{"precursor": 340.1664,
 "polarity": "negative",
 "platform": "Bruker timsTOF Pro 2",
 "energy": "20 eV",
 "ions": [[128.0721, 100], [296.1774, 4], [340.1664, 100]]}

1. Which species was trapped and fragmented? [M-H]-
2. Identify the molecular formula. C19H23N3O3
3. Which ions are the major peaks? 296.1774 C18H22N3O-, 128.0721 C6H10NO2-
4. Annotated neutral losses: CO2 (carbon dioxide) to 296.1774
5. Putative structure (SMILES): Cc1nn(-c2ccccc2)c(C)c1CC(=O)N1CCC(C)(C(=O)O)C1
